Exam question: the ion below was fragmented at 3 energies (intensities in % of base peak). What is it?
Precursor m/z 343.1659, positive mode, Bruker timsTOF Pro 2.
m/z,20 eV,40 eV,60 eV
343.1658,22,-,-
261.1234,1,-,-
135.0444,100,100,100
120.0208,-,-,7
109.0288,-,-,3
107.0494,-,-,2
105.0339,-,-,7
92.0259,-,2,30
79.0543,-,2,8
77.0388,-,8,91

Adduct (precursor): [M+H]+
What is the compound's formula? C19H22N2O4
Structure, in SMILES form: COc1ccccc1C(=O)N1CCCN(C(=O)c2occc2C)CC1
